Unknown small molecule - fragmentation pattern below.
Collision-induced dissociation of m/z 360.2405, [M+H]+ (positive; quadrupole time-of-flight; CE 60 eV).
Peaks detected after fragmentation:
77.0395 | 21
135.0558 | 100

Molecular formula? C19H29N5O2
Proposed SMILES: CC(NC(=O)c1cc(C2CC2)n(C(C)(C)C)n1)c1nc(C(C)(C)C)no1
